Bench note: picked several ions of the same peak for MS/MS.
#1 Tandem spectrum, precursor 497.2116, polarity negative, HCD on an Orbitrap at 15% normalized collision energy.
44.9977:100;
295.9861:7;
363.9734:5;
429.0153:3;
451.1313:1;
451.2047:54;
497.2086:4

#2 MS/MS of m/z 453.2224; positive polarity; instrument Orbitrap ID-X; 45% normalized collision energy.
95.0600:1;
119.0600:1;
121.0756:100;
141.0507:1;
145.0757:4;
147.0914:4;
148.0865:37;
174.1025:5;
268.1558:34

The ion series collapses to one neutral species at 452.2134 from 497.2116 as [M+HCOO]-, 452.2151 from 453.2224 as [M+H]+.
1. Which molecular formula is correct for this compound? C24H26F2N6O
2. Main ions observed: from the [M+H]+ precursor, 268.1558 C15H18N5+, 174.1025 C10H12N3+, 148.0865 C8H10N3+, 147.0914 C9H11N2+, 121.0756 C7H9N2+
3. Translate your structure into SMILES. CC(NC(=O)CCc1ccc(F)c(F)c1)c1cncc(N2CCN(c3ccccn3)CC2)n1
